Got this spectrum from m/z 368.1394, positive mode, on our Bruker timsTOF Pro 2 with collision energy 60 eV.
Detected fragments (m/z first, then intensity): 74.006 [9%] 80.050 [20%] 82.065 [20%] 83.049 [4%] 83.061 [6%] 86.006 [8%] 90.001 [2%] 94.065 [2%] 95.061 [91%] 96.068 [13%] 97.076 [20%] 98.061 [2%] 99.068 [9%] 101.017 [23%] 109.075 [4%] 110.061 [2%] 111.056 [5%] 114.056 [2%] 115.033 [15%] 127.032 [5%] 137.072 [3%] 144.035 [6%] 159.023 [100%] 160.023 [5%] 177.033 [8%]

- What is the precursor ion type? [M+H]+
- Determine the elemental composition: C15H21N5O4S
- SMILES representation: Cc1nc(S(=O)(=O)NCC2CCC(c3nc(C4CC4)no3)O2)cn1C
